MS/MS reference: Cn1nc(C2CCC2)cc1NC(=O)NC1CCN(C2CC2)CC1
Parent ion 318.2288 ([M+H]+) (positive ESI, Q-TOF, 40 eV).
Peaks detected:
HIGH [>30%]: 167.119,150.066,124.113,178.098,124.088,152.119. MID [5-30%]: 124.051,122.097,136.051,96.081. LOW [<5%]: 82.066,139.087,84.082,98.072,151.064.
